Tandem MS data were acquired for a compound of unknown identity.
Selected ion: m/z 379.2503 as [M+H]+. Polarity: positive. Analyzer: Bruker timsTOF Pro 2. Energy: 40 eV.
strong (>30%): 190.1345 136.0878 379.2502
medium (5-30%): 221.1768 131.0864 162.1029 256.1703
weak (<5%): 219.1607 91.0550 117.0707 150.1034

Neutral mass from [M+H]+: 379.2503 - 1.0073 = 378.2430 Da.
30 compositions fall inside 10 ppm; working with C23H30N4O (+2.8 ppm; RDBE 11).
Main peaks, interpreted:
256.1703 C17H22NO+, loss of C6H9N3
221.1768 C12H21N4+, loss of C11H10O
219.1607 C12H19N4+, loss of C11H12O
190.1345 C11H16N3+, loss of C12H15NO
162.1029 C9H12N3+, loss of C14H19NO
136.0878 C7H10N3+, loss of C16H21NO
131.0864 C10H11+, loss of C13H20N4O
ID: Cc1cc(N2CCC(N(C)C(=O)CC3CC3c3ccccc3)CC2)nc(C)n1  FORMULA: C23H30N4O
